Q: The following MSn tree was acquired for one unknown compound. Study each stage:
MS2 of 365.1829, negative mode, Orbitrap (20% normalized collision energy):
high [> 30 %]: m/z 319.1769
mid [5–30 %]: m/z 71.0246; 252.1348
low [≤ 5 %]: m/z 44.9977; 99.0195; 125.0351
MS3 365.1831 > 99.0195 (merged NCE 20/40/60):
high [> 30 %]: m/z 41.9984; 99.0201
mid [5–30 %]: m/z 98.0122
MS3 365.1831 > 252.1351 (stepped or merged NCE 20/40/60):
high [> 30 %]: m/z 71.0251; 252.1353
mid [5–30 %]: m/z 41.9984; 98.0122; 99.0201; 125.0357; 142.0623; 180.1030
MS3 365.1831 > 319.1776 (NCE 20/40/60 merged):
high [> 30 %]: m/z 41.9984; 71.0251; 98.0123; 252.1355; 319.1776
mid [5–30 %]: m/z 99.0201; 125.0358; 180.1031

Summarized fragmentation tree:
C17H25N4O5- -(CH2O2)-> C16H23N4O3-
Adduct: [M+HCOO]-
Formula: C16H24N4O3
Smiles: CC(NC(=O)C1CCCCC1)C(=O)NCc1nc(C2CC2)no1
Name: 2-(cyclohexylformamido)-N-[(3-cyclopropyl-1,2,4-oxadiazol-5-yl)methyl]propanamide
